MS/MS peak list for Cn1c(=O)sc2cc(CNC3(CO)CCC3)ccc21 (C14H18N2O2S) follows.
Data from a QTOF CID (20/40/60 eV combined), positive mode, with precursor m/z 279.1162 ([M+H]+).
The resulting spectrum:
135.0218: 4, 136.0106: 3, 148.0216: 48, 149.0294: 41, 150.0365: 42, 178.0337: 100, 178.0379: 27, 187.1290: 3, 195.0722: 3, 223.0902: 5
